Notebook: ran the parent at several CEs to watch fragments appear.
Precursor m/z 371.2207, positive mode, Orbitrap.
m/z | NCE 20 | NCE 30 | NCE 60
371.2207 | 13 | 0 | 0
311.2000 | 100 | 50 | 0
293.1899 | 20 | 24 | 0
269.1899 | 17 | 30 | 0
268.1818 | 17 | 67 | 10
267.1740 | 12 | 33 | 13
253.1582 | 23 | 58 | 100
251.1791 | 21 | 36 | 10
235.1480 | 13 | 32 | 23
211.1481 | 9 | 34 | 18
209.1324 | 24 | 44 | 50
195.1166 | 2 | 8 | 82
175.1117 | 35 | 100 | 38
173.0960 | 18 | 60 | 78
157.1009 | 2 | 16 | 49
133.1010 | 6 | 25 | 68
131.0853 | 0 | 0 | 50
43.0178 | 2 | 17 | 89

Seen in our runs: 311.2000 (C21H27O2+) tops the low-energy scan, 253.1582 (C18H21O+) tops the high-energy scan.
Precursor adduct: [M+H]+
Which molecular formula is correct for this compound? C23H30O4
Compound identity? Nomegestrol acetate
Connectivity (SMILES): CC(=O)OC1(C(C)=O)CCC2C3C=C(C)C4=CC(=O)CCC4C3CCC21C
